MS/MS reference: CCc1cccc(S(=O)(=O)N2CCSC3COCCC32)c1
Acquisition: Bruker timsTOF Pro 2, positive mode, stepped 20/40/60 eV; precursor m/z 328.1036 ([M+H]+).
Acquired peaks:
mass	intensity	annotation
77.0394	9	C6H5+
79.0551	10	C6H7+
83.0502	100	C5H7O+
85.0117	8	C4H5S+
88.0225	6
103.0548	9	C8H7+
105.0706	24	C8H9+
114.0381	6	C5H8NS+
115.0218	5	C5H7OS+
128.0534	4	C6H10NS+
142.0691	4	C7H12NS+
143.0532	6	C7H11OS+
159.0716	4	C7H13NOS+
169.0327	6	C8H9O2S+
328.1042	4	C15H22NO3S2+
Collision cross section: 171.4
